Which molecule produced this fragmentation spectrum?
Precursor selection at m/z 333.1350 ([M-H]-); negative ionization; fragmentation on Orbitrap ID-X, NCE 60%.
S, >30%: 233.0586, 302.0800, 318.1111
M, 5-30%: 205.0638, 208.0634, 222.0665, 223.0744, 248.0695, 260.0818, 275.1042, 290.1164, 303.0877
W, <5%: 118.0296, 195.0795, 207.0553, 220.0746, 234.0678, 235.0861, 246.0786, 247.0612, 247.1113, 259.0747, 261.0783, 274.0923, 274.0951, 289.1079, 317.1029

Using [M-H]-, the arithmetic 333.1350 + 1.0073 gives 334.1423 Da for M.
Only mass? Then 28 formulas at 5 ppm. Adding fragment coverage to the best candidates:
C11H22N6O4S -0.1 ppm, 98%
C14H19ClN8 +0.5 ppm, 71%
C9H24F2N6OS2 +0.5 ppm, 71%
C19H18N4O2 -2.1 ppm, 98%
C10H20FN8O2P -2.4 ppm, 72%
Tie-break: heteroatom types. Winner C19H18N4O2 (-2.1 ppm, RDBE 13); runner-up C11H22N6O4S needs more element kinds.
Fragment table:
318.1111 C18H14N4O2-, loss of a methyl radical (CH3)
317.1029 C18H13N4O2-, loss of CH4
303.0877 C17H11N4O2-, loss of C2H6
302.0800 C17H10N4O2-, loss of C2H7
275.1042 C17H13N3O-, loss of C2H4NO
260.0818 C16H10N3O-, loss of C3H7NO
235.0861 C15H11N2O-, loss of C4H6N2O
208.0634 C13H8N2O-, loss of C6H9N2O
205.0638 C13H7N3-, loss of C6H10NO2
Rough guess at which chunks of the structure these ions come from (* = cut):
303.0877 *Oc1ccc(-c2nc3ccc(C4=NNC(=O)CC4*)cc3[nH]2)cc1
302.0800 *Oc1ccc(-c2nc3ccc(C4=NNC(=O)CC4*)cc3[nH]2)cc1
275.1042 *N=C(c1ccc2nc(-c3ccc(OC)cc3)[nH]c2c1)C(*)C
208.0634 *Oc1ccc(-c2nc3ccc(*)cc3[nH]2)cc1
Likely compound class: Phenylbenzimidazoles
Hit: pimobendan, C19H18N4O2, COc1ccc(-c2nc3ccc(C4=NNC(=O)CC4C)cc3[nH]2)cc1
The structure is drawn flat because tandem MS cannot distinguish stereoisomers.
